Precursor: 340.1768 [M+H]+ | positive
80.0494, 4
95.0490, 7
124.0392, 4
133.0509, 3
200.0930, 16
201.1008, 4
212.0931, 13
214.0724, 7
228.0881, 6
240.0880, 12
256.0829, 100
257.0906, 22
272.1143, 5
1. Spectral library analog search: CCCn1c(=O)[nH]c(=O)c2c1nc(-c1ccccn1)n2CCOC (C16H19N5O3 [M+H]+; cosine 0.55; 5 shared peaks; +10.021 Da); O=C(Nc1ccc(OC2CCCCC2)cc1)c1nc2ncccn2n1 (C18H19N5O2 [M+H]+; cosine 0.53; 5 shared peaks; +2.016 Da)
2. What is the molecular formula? C18H21N5O2
3. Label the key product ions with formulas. 272.1143 C13H14N5O2+; 257.0906 C12H11N5O2+; 256.0829 C12H10N5O2+; 240.0880 C12H10N5O+; 228.0881 C11H10N5O+; 212.0931 C11H10N5+; 133.0509 C6H5N4+; 95.0490 C6H7O+
4. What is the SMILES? COc1ccc(Nc2ncnc3c2ncn3C)cc1OC1CCCC1
5. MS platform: Orbitrap ID-X
6. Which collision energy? NCE 60
